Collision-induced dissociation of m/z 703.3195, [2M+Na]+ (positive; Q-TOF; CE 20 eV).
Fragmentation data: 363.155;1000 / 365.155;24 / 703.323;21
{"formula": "C17H20N6O2", "precursor_ion": "C34H40N12NaO4+", "fragments": "363.155 C17H20N6NaO2+", "rdbe": "11"}
